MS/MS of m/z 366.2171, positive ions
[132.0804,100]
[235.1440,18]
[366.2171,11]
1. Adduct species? [M+H]+
2. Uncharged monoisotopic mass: 365.2103
3. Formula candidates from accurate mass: C19H31ClF3N (+0.3 ppm), C22H27N3O2 (-1.4 ppm), C13H29FN7O2P (-1.7 ppm), C15H32FN5S2 (+4.1 ppm), C19H28FN3O3 (-4.5 ppm); 17 CHNOPSFCl formulas within 5 ppm
4. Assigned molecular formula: C22H27N3O2
5. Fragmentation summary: 235.1440 C13H19N2O2+, 132.0804 C9H10N+
6. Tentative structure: CC(C)CN(C(=O)c1cc(C2CC2)[nH]c(=O)c1)C1CCCc2cccnc21
7. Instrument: Orbitrap ID-X
8. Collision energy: NCE 20%
